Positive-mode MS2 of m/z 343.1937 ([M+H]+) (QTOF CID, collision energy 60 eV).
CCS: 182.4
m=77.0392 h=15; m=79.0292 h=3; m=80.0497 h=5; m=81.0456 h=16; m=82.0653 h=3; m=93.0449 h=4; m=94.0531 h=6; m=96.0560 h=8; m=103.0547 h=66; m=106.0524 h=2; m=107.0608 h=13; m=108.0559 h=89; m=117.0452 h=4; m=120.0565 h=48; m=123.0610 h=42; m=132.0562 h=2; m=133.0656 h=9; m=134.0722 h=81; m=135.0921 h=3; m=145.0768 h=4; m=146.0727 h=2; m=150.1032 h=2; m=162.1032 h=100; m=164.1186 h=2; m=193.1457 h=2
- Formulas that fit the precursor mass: C16H32F2OS2 (+0.5 ppm), C19H23FN4O (+2.4 ppm), C13H25F3N4O3 (-4.2 ppm), C20H32Cl2 (-4.9 ppm), C15H32Cl2N2O2 (+6.8 ppm); 41 CHNOPSFCl formulas within 10 ppm
- Identify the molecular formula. C19H23FN4O
- Inferred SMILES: CC(C(=O)N(C)C1CCCN(c2cccnn2)C1)c1cccc(F)c1
